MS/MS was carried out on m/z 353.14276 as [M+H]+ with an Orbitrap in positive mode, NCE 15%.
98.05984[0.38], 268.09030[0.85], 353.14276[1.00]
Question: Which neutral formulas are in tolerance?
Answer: C19H20N4OS (-0.8 ppm), C12H23F3O8 (+2.8 ppm), C12H17FN10S (+3.5 ppm), C16H27ClFO3P (-4.4 ppm); 39 CHNOPSFCl formulas within 5 ppm
Question: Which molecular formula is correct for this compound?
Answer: C19H20N4OS
Question: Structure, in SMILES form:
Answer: CCc1cc2c(Nc3ccc(CN4CCCC4=O)cc3)ncnc2s1
